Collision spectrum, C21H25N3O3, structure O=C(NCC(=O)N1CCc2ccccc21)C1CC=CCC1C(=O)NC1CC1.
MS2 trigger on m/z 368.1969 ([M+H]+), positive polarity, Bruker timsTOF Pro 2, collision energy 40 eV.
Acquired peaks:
192.1027 ... 100%; 177.1034 ... 3%; 164.1074 ... 4%; 164.0713 ... 74%; 132.0810 ... 3%; 120.0819 ... 18%;
107.0499 ... 7%; 93.0708 ... 5%; 84.0453 ... 6%; 81.0708 ... 7%; 79.0552 ... 26%; 77.0396 ... 4%
Collision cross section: 197.0
